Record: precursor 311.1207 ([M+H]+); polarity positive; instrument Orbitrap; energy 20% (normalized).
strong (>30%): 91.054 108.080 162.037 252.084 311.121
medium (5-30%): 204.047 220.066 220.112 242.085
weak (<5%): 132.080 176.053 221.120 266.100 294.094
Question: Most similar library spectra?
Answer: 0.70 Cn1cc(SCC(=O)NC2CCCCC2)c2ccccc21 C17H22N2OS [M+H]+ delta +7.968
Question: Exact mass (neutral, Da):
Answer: 310.1140
Question: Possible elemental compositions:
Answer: C10H14N8O4 (-1.2 ppm), C18H18N2OS (-1.8 ppm), C13H18F4N2S (+2.4 ppm), C12H20ClF5O (+3.7 ppm), C19H19O2P (+3.7 ppm); 22 CHNOPSFCl formulas within 5 ppm
Question: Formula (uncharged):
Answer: C18H18N2OS
Question: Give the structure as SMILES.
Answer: c1cccc2c1c(SCC(=O)NCc1ccccc1)cn2C
